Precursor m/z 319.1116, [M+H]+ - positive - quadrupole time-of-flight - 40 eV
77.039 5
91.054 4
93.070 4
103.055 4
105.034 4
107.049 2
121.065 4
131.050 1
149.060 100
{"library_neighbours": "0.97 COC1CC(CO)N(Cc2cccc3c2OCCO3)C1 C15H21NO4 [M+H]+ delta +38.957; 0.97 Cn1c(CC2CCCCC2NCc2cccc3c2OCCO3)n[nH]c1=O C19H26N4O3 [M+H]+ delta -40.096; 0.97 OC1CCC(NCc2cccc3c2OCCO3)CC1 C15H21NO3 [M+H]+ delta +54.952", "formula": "C16H18N2O3S", "precursor_ion": "C16H19N2O3S+", "fragments": "149.060 C9H9O2+; 91.054 C7H7+; 77.039 C6H5+", "smiles": "c1cc(CN2CCOC(c3nccs3)C2)c2c(c1)OCCO2"}
